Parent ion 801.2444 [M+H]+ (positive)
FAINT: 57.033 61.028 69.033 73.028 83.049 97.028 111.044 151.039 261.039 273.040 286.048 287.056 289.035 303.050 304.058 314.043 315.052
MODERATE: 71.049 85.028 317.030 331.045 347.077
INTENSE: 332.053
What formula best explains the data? C35H44O21. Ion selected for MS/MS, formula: C35H45O21+. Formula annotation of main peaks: 347.077 C17H15O8+; 332.053 C16H12O8+; 71.049 C4H7O+. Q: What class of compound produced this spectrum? Flavonoid glycosides. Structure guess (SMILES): COc1cc(-c2oc3cc(O)c(OC)c(O)c3c(=O)c2OC2OC(COC3OC(C)C(O)C(O)C3O)C(O)C(O)C2OC2OC(C)C(O)C(O)C2O)ccc1O. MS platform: Orbitrap ID-X. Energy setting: 60% (normalized).
